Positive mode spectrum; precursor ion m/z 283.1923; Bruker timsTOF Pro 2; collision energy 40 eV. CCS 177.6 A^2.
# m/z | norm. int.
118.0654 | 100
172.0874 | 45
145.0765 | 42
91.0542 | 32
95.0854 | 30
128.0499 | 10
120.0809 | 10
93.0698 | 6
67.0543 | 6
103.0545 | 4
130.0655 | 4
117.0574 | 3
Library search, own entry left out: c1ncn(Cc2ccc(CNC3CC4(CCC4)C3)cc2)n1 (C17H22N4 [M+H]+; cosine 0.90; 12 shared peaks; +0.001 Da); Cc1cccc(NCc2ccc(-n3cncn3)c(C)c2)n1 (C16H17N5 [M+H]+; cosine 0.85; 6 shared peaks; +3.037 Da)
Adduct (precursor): [M+H]+
Exact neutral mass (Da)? 282.1844
Formula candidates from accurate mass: C17H22N4 (+2.0 ppm), C11H24F2N4O2 (-6.1 ppm), C16H26O4 (+6.8 ppm), C13H28ClFN2O (-8.5 ppm); 13 CHNOPSFCl formulas within 10 ppm
Top-ranked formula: C17H22N4
Assign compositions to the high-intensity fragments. 172.0874 C10H10N3+, 120.0809 C8H10N+, 118.0654 C8H8N+, 103.0545 C8H7+, 95.0854 C7H11+, 93.0698 C7H9+, 91.0542 C7H7+, 67.0543 C5H7+
What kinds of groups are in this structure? secondary amine; benzene ring
Compound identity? N-({4-[(1H-1,2,4-triazol-1-yl)methyl]phenyl}methyl)bicyclo[2.2.1]heptan-2-amine
Best-matching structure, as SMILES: c1ncn(Cc2ccc(CNC3CC4CCC3C4)cc2)n1
